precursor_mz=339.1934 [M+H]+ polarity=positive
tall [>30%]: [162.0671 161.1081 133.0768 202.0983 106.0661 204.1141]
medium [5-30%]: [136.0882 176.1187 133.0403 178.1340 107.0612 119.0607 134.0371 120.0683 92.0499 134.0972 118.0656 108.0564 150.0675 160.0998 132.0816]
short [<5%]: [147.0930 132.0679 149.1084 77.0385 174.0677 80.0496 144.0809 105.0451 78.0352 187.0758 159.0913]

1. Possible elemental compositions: C16H31ClO5 (+0.4 ppm), C18H22N6O (+1.8 ppm), C14H27FN2O6 (+2.4 ppm), C22H26O3 (-6.1 ppm), C15H26N6OS (-8.2 ppm); 36 CHNOPSFCl formulas within 10 ppm
2. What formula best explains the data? C18H22N6O
3. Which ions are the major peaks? 162.0671 C8H8N3O+, 161.1081 C10H13N2+, 133.0768 C8H9N2+
4. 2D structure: O=C(NCc1ccc(N2CCCC2)nc1)Nc1cnc(C2CC2)nc1
5. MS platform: Bruker timsTOF Pro 2
6. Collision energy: 60 eV
7. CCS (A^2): 196.3
